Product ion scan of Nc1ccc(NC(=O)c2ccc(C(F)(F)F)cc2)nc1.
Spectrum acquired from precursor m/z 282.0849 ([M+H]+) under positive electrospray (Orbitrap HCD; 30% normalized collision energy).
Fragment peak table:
peak_mz = 93.0451,111.0553,173.0210,264.0745,282.0853
abundance = 26,967,328,1000,197
ann = C5H5N2+,-,C8H4F3O+,C13H9F3N3+,C13H11F3N3O+
